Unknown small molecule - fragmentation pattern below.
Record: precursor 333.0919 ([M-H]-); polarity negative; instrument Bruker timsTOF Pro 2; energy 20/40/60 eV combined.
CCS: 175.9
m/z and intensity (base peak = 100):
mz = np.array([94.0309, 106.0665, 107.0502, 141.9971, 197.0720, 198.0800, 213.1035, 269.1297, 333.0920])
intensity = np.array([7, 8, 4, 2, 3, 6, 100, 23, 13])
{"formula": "C16H18N2O4S", "smiles": "COc1cccc(CNC(=O)C(C)S(=O)(=O)c2ccccn2)c1"}
